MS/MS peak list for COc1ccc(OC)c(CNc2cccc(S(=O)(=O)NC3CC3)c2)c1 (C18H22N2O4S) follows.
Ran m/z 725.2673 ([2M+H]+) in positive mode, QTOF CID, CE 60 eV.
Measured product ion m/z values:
151.077(100)
121.066(25)
123.082(6)
91.055(4)
